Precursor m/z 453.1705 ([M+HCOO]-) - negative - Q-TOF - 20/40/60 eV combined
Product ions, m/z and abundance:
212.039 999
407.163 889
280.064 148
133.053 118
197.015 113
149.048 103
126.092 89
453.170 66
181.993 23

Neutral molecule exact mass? 408.1719
Deduce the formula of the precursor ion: C21H29N2O7S-
Which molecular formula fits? C20H28N2O5S
Annotation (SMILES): CC(CC(=O)N1CCOc2ccc(S(C)(=O)=O)cc21)NC(=O)C1CCCCC1
